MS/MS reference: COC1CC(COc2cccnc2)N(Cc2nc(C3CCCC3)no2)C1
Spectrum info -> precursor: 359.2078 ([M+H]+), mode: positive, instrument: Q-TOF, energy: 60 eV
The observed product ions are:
**Big peaks (>30%)** 67.0546 [C5H7+] 86.0599 [C4H8NO+] 94.0659 [C6H8N+] 96.0815 [C6H10N+] 97.0654 [C6H9O+] 126.0921 [C7H12NO+]
**Mid-size peaks (5-30%)** 80.0499 [C5H6N+] 82.0655 [C5H8N+] 85.0525 98.0605 [C5H8NO+] 112.0760 [C6H10NO+] 134.0604 [C8H8NO+]
Ion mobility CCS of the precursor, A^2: 185.6
